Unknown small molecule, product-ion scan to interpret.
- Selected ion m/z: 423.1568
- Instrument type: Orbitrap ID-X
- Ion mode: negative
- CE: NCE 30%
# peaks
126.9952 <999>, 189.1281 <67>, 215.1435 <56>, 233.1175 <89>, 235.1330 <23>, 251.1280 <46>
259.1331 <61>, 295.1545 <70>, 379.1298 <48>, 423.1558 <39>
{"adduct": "[M-H]-", "formula": "C22H29ClO6", "name": "cloprostenol", "smiles": "O=C(O)CCCC=CCC1C(O)CC(O)C1C=CC(O)COc1cccc(Cl)c1"}
